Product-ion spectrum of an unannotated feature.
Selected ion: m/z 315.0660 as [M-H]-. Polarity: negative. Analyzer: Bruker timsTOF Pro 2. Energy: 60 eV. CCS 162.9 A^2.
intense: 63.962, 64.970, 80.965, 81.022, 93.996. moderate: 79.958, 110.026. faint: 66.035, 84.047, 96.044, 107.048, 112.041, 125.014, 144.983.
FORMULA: C12H16N2O6S
SMILES: c1(S(=O)(=O)NC)ccc(C(=O)N2CCC(C)(C(=O)O)C2)o1
